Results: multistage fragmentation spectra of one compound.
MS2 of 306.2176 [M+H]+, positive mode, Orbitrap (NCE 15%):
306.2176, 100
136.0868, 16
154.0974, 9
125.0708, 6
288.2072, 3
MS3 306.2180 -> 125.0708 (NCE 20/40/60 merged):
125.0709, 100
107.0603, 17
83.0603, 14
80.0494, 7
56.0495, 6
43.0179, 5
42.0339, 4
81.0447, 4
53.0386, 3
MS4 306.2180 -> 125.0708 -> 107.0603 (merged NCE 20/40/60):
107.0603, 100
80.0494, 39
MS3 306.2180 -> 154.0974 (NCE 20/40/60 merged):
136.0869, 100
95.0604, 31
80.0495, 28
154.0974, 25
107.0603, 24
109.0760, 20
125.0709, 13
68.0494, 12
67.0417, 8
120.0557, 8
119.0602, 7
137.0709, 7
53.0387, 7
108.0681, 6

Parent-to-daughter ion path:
C17H28N3O2+ -(C11H19NO)-> C6H9N2O+ -(H2O)-> C6H7N2+
C17H28N3O2+ -(C10H16O)-> C7H12N3O+
Formula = C17H27N3O2
Smiles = Cn1nccc1C1(O)CN(C(=O)CCCC2CCCCC2)C1
